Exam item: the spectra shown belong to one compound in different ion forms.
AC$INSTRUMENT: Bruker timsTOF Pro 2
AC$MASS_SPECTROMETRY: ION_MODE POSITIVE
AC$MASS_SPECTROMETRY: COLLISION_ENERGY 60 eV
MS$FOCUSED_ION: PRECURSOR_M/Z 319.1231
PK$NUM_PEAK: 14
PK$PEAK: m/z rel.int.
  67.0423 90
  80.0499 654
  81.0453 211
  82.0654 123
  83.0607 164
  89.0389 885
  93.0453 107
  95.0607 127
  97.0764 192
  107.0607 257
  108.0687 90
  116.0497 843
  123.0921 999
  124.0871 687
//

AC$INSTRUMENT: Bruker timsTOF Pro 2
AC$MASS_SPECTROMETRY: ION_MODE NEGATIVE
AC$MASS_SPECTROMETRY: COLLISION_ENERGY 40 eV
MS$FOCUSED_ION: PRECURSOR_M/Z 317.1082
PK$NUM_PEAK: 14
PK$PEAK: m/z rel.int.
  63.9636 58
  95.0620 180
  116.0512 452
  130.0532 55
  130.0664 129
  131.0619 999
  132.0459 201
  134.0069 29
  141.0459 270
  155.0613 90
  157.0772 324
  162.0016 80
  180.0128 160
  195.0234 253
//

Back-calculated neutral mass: 318.1158 from 319.1231 as [M+H]+; 318.1155 from 317.1082 as [M-H]-.
Determine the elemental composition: C15H18N4O2S
Interpreted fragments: from the [M+H]+ precursor, 124.0871 C6H10N3+, 123.0921 C7H11N2+, 116.0497 C8H6N+, 89.0389 C7H5+, 80.0499 C5H6N+
Write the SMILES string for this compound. Cc1cc(C#N)ccc1S(=O)(=O)NC(C)c1cn(C)nc1C
Proper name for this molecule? 4-cyano-N-[1-(1,3-dimethyl-1H-pyrazol-4-yl)ethyl]-2-methylbenzene-1-sulfonamide
